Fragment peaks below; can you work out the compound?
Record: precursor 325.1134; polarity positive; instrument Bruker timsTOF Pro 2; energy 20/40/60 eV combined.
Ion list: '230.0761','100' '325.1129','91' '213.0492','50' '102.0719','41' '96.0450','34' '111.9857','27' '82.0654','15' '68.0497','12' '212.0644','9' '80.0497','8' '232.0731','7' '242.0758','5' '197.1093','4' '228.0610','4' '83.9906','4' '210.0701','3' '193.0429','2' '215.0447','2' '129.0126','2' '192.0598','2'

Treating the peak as [M+H]+ leaves a neutral of 325.1134 - 1.0073 = 324.1061 Da.
10 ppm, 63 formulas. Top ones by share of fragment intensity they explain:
C14H17FN4O2S +1.5 ppm, 97%
C13H19ClF2N2O3 +2.8 ppm, 99%
C11H15F3N4O4 +4.9 ppm, 99%
Coverage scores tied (C14H17FN4O2S, C11H15F3N4O4); formula set to C14H17FN4O2S (+1.5 ppm, RDBE 8).
Reading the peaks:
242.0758 C10H13FN3OS+, loss of C4H5NO
230.0761 C9H13FN3OS+, loss of C5H5NO
213.0492 C9H10FN2OS+, loss of C5H8N2O
212.0644 C9H11FN3S+, loss of C5H7NO2
111.9857 C4H2NOS+, loss of C10H16FN3O
102.0719 C5H9FN+, loss of C9H9N3O2S
82.0654 C5H8N+, loss of C9H10FN3O2S
80.0497 C5H6N+, loss of C9H12FN3O2S
68.0497 C4H6N+, loss of C10H12FN3O2S
Fragment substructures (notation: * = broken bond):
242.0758 *CN1CC(F)CC1CNC(=O)c1ccsn1
230.0761 *N1CC(F)CC1CNC(=O)c1ccsn1
213.0492 *CC(F)CC(*)CNC(=O)c1ccsn1
111.9857 *C(=O)c1ccsn1
Solution: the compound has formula C14H17FN4O2S and SMILES Cc1oncc1CN1CC(F)CC1CNC(=O)c1ccsn1.
Heads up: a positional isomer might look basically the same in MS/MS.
